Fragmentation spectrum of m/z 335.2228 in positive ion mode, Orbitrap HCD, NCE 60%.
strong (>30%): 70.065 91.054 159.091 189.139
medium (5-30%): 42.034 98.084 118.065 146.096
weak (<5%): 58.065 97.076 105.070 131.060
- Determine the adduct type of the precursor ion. [M+H]+
- Give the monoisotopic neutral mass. 334.2157
- Write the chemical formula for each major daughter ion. 189.139 C12H17N2+; 159.091 C10H11N2+; 146.096 C10H12N+; 118.065 C8H8N+; 98.084 C5H10N2+; 91.054 C7H7+; 70.065 C4H8N+; 42.034 C2H4N+
- Any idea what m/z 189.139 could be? C12H17N2+
- Which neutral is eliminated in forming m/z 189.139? C9H10N2
- Elemental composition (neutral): C21H26N4
- How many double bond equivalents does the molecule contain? 11
- Which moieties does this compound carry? tertiary amine, benzene ring, piperazine, imidazole
- Name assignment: 2-[(4-benzylpiperazin-1-yl)methyl]-1-ethylbenzimidazole
- In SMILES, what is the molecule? C1CN(Cc2nc3ccccc3n2CC)CCN1Cc1ccccc1
